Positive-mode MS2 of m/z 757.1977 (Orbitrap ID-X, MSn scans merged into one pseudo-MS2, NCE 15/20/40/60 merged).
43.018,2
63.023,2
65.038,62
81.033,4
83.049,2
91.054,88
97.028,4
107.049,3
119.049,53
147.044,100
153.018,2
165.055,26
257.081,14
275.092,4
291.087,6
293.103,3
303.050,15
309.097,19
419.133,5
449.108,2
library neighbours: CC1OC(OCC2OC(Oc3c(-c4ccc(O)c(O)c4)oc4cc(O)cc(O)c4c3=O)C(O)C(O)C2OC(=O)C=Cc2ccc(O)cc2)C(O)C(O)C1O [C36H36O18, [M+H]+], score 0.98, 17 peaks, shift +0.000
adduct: [M+H]+
neutral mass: 756.1902
formula: C36H36O18
rdbe: 19
np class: Shikimates and Phenylpropanoids > Flavonoids
smiles: CC1OC(Oc2c(-c3ccc(O)c(O)c3)oc3cc(O)cc(O)c3c2=O)C(OC2OC(COC(=O)C=Cc3ccc(O)cc3)C(O)C(O)C2O)C(O)C1O
name: Quercetin 3-O-[2''-O-(6'''-O-p-coumaroyl)-b-D-glucopyranosyl]-a-L-rhamnopyranoside
main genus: Ginkgo
